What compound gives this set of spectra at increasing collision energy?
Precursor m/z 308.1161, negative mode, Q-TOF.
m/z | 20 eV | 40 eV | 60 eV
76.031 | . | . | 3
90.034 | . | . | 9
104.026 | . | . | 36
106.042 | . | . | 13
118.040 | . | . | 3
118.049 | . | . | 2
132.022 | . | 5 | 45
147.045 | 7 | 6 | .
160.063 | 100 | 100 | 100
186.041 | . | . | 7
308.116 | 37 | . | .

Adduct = [M-H]-
Fragments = 160.063 C7H6N5-
Formula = C16H15N5O2
Smiles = c1(OC)cccc(CC(=O)Nc2nnc(-c3ccccn3)[nH]2)c1
Name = 2-(3-methoxyphenyl)-N-[5-(pyridin-2-yl)-4H-1,2,4-triazol-3-yl]acetamide
